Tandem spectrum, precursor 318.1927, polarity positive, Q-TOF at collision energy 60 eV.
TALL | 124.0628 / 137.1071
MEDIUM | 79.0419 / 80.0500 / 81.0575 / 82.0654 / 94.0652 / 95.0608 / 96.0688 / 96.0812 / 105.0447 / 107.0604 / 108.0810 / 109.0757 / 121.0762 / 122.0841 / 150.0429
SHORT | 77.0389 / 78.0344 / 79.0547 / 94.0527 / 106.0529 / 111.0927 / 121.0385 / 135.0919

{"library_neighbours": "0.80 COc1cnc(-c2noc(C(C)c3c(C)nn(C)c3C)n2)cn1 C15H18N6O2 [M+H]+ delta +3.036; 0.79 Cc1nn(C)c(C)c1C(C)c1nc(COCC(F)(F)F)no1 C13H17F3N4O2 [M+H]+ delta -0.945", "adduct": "[M+H]+", "formula": "C16H23N5O2", "smiles": "c1c(C)cnc(OC)c1NC(=O)NCCc1c(C)nn(C)c1C"}
